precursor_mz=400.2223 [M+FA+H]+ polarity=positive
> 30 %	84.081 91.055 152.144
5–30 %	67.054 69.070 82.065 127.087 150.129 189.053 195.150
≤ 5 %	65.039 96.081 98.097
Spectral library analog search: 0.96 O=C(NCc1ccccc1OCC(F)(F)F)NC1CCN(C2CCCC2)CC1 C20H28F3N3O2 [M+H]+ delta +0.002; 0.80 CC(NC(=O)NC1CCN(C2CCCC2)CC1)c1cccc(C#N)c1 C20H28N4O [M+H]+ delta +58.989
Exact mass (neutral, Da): 353.2103
Formula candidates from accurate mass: C16H28ClN7 (+0.2 ppm), C21H27N3O2 (-2.2 ppm), C14H32N3O5P (+4.5 ppm), C19H26F3N3 (+4.7 ppm), C11H28FN9OS (-7.4 ppm); 28 CHNOPSFCl formulas within 10 ppm
Suggest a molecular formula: C21H27N3O2
What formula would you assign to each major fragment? 195.150 C11H19N2O+, 150.129 C10H16N+, 127.087 C6H11N2O+, 91.055 C7H7+, 84.081 C5H10N+, 82.065 C5H8N+, 69.070 C5H9+, 67.054 C5H7+
Inferred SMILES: COc1ccc(NC(=O)CCCN2CCN(c3ccccc3)CC2)cc1
MS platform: Bruker timsTOF Pro 2
Energy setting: 60 eV
CCS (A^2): 189.9
